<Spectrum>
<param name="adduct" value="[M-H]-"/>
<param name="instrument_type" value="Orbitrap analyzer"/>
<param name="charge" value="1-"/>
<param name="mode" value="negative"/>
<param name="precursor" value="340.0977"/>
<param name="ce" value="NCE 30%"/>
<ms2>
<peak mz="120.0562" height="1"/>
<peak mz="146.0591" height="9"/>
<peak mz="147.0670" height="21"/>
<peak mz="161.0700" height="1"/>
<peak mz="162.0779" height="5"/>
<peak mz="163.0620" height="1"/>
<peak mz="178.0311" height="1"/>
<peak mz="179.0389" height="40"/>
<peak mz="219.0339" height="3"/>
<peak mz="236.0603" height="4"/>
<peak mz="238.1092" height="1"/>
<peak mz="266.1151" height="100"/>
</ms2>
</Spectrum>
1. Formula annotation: C15H15N7OS
2. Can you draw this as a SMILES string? Cc1cc(C)n2nc(SCC(=O)NN=Cc3cccnc3)nc2n1
